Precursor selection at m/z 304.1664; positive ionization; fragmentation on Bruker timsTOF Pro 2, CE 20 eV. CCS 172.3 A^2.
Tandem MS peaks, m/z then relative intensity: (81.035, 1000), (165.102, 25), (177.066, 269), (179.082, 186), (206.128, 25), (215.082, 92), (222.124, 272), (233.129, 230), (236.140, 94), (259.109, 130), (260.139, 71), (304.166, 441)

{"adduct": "[M+H]+", "neutral_mass": "303.1583", "precursor_ion": "C16H22N3O3+", "fragments": "260.139 C14H18N3O2+, 259.109 C14H15N2O3+, 236.140 C12H18N3O2+, 222.124 C11H16N3O2+, 215.082 C12H11N2O2+, 179.082 C9H11N2O2+, 177.066 C9H9N2O2+, 81.035 C5H5O+", "neutral_losses": "C2H7N (dimethylamine or ethylamine) to 259.109", "formula": "C16H21N3O3", "rdbe": "8", "groups": "amide; furan; pyrazole", "smiles": "CCN(Cc1ccoc1)C(=O)c1n[nH]c2c1CC(C)OC2C"}
